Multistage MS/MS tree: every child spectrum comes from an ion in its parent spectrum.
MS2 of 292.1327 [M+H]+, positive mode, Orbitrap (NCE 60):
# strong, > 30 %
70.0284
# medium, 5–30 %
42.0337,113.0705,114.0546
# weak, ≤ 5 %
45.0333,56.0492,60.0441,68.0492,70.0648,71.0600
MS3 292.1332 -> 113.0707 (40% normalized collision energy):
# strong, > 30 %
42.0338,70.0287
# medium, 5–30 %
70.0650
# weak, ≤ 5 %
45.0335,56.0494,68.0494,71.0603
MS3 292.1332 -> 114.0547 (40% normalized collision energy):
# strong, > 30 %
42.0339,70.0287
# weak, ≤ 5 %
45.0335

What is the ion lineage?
C11H22N3O4S+ -(C6H13NO3S)-> C5H9N2O+
C11H22N3O4S+ -(C6H14N2O2S)-> C5H8NO2+
1. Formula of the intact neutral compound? C11H21N3O4S
2. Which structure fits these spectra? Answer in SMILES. CCS(=O)(=O)N1CCN(C(=O)N2CCOCC2)CC1
